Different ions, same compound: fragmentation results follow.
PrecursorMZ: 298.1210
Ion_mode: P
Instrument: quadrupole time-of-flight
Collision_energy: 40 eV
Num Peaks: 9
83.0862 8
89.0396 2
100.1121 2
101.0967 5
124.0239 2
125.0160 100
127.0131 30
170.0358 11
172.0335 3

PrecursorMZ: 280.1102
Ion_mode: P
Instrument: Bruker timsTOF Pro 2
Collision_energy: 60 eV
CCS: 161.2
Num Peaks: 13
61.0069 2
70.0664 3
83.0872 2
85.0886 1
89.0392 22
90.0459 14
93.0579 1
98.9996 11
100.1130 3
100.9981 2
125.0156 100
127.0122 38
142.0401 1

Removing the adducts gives 297.1137 from 298.1210 as [M+H]+; 297.1135 from 280.1102 as [M+H-H2O]+.
formula: C15H20ClNO3
fragments: from the [M+H]+ precursor, 170.0358 C8H9ClNO+; 125.0160 C7H6Cl+; 101.0967 C6H13O+; 83.0862 C6H11+
smiles: C(C)(C)(NC(=O)Cc1cccc(Cl)c1)C(C)(C)C(=O)O
name: 3-[2-(3-chlorophenyl)acetamido]-2,2,3-trimethylbutanoic acid
